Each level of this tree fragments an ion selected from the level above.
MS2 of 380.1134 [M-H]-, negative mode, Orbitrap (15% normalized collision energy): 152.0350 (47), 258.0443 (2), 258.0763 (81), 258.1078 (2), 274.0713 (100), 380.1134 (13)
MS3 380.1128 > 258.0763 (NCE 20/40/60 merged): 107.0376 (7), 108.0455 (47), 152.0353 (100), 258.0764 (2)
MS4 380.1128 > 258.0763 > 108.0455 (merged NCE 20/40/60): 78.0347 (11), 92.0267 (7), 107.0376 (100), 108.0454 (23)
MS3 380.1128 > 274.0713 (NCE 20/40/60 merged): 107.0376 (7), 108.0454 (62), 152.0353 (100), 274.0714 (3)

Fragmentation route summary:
C21H18NO6- -(C7H6O2)-> C14H12NO4- -(C8H6O3)-> C6H6NO-
C21H18NO6- -(C7H6O)-> C14H12NO5-
FORMULA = C21H19NO6
SMILES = O=C(O)c1cc(N(Cc2ccccc2O)Cc2cc(O)ccc2O)ccc1O
NAME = Lavendustin A
